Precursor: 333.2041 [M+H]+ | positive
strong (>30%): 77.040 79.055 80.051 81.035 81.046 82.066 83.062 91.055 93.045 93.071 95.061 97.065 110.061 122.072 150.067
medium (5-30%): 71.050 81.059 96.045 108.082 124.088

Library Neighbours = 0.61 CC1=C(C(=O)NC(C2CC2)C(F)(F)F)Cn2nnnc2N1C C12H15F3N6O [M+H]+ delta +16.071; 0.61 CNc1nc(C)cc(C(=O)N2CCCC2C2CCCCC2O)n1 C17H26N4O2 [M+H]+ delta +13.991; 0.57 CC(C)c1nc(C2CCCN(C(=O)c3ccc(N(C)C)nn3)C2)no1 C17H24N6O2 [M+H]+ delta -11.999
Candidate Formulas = C11H27F3N6S (-0.5 ppm), C16H24N6O2 (+2.3 ppm), C11H24F4N6O (+6.2 ppm), C16H26F6 (+8.9 ppm), C21H24N4 (-9.9 ppm); 28 CHNOPSFCl formulas within 10 ppm
Formula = C16H24N6O2
Precursor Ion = C16H25N6O2+
Smiles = C1(C(=O)N2CC(C)(C)C2C2CCCO2)=C(C)N(C)c2nnnn2C1
Instrument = Bruker timsTOF Pro 2
Collision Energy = 60 eV
Ccs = 182.1
